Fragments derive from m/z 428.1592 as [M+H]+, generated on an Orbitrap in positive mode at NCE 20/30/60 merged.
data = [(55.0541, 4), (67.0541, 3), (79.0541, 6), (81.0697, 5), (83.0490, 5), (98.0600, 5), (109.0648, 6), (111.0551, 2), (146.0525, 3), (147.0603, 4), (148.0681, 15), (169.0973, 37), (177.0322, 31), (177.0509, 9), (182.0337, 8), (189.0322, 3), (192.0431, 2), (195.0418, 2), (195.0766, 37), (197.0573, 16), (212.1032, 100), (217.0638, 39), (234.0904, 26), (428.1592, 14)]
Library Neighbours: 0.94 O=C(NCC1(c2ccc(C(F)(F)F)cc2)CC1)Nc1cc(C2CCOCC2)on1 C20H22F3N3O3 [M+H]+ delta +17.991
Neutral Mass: 427.1519
Formula: C20H21F4N3O3
Fragments: 217.0638 C11H9F4+, 212.1032 C9H14N3O3+, 195.0766 C9H11N2O3+, 177.0322 C8H5F4+, 169.0973 C8H13N2O2+
Smiles: O=C(NCC1(c2cc(F)cc(C(F)(F)F)c2)CC1)Nc1cc(C2CCOCC2)on1
